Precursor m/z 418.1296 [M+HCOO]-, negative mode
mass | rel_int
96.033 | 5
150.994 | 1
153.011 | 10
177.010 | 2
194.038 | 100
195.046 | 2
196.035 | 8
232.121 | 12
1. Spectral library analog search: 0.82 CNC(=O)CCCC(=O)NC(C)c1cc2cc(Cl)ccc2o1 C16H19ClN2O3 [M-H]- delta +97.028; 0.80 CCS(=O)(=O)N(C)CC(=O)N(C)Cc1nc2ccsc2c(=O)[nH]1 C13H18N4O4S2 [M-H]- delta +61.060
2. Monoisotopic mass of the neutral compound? 373.1306
3. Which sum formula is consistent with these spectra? C18H20ClN5O2
4. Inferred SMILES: CC(NC(=O)NC(C)c1nnc2n1CCC2)c1cc2cc(Cl)ccc2o1
5. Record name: 1-[1-(5-chloro-1-benzofuran-2-yl)ethyl]-3-(1-{5H,6H,7H-pyrrolo[2,1-c][1,2,4]triazol-3-yl}ethyl)urea
6. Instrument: Bruker timsTOF Pro 2
7. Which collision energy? 40 eV
8. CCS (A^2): 205.7
